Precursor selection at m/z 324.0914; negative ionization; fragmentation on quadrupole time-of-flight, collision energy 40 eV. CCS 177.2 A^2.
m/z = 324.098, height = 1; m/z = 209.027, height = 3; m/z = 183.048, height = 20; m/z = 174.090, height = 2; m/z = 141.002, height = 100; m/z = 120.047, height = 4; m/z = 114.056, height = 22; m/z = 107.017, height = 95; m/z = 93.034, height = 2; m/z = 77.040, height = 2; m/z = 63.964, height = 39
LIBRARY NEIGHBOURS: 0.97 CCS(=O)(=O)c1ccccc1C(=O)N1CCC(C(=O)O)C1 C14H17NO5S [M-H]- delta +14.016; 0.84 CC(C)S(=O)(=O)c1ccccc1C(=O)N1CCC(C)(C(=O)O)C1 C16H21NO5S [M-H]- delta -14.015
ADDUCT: [M-H]-
FORMULA: C15H19NO5S
FRAGMENTS: 141.002 C6H5O2S-, 107.017 C3H7O2S-, 63.964 O2S-
GROUPS: carboxylic acid, amide, sulfone, benzene ring, pyrrolidine
SMILES: CCCS(=O)(=O)c1ccccc1C(=O)N1CCC(C(=O)O)C1
NAME: 1-[2-(propane-1-sulfonyl)benzoyl]pyrrolidine-3-carboxylic acid
